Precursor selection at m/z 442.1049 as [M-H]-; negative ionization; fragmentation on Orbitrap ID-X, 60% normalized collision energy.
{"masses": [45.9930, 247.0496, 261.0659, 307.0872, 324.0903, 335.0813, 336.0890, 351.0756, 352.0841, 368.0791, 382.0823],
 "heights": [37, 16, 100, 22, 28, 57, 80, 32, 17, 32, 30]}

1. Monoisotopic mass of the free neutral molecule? 443.1117
2. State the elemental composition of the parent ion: C24H16N3O6-
3. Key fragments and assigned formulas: 382.0823 C22H12N3O4-; 368.0791 C22H12N2O4-; 335.0813 C22H11N2O2-; 261.0659 C16H9N2O2-; 45.9930 NO2-
4. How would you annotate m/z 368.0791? C22H12N2O4-
5. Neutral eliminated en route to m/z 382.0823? C2H4O2
6. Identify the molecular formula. C24H17N3O6
7. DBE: 18
8. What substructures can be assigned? carboxylic acid; methoxy; nitro; benzene ring; pyrimidine
9. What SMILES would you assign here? c1ccc([N+](=O)[O-])cc1C=Cc1nc2ccc(OC)cc2c(=O)n1-c1ccc(C(=O)O)cc1
10. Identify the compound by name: QNZ46
